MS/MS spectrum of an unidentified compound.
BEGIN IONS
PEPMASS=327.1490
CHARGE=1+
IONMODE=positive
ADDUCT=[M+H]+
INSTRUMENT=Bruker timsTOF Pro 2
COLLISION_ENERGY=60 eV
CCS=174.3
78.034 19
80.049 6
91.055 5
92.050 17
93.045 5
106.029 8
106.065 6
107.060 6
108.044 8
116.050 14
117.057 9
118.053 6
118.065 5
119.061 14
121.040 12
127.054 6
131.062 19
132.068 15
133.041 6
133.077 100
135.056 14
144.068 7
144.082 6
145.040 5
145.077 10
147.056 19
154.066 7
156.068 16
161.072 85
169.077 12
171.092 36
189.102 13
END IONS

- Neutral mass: 326.1413
- Report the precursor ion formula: C14H23N4O3S+
- Exercise: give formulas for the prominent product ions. 171.092 C11H11N2+; 161.072 C9H9N2O+; 147.056 C8H7N2O+; 135.056 C7H7N2O+; 133.077 C8H9N2+; 132.068 C8H8N2+; 131.062 C8H7N2+; 78.034 C5H4N+
- State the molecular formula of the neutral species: C14H22N4O3S
- Which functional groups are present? amide; aniline nitrogen; sulfonamide; pyridine; piperidine
- Canonical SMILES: C1CCN(c2ncccc2C(=O)NCC(C)S(N)(=O)=O)CC1
